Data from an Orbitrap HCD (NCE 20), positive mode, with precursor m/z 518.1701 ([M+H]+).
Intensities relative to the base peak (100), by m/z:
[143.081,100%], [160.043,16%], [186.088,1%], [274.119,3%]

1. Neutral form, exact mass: 517.1631
2. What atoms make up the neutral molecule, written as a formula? C23H27N5O7S
3. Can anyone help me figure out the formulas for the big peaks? 160.043 C6H10NO2S+; 143.081 C6H11N2O2+
4. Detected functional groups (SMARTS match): carboxylic acid, amide, lactam, imide, urea, thioether, benzene ring
5. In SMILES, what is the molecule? CCN1CCN(C(=O)NC(C(=O)NC2C(=O)N3C2SC(C)(C)C3C(=O)O)c2ccccc2)C(=O)C1=O
6. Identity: piperacillin
